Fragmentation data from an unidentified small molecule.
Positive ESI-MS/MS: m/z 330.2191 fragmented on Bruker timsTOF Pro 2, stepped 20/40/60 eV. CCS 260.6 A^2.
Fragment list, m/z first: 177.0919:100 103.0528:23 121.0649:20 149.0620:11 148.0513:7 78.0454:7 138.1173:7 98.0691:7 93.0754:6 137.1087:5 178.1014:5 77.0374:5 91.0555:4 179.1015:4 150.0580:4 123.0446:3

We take [M+H]+, so the intact neutral weighs 330.2191 - 1.0073 = 329.2118 Da.
Formula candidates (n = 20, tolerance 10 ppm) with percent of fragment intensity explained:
C12H27N9S +2.5 ppm, 26%
C19H27N3O2 +4.5 ppm, 71%
C14H28ClN7 +7.1 ppm, 66%
C12H24FN9O +9.2 ppm, 69%
Selected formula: C19H27N3O2 (error +4.5 ppm, RDBE 8).
Main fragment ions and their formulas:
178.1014 C11H14O2+, loss of C8H14N3
177.0919 C11H13O2+, loss of C8H15N3
149.0620 C9H9O2+, loss of C10H19N3
138.1173 C8H14N2+, loss of C11H14NO2
137.1087 C8H13N2+, loss of C11H15NO2
121.0649 C8H9O+, loss of C11H19N3O
91.0555 C7H7+, loss of C12H21N3O2; benzyl/tropylium
Candidate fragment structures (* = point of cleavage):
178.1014 *C1CCOc2ccc(OCC)cc21
177.0919 *C1CCOc2ccc(OCC)cc21
138.1173 *Cc1cnn(CC(C)C)c1
137.1087 *Cc1cnn(CC(C)C)c1
Confirmed: CCOc1ccc2c(c1)C(NCc1cnn(CC(C)C)c1)CCO2 (C19H27N3O2).
Because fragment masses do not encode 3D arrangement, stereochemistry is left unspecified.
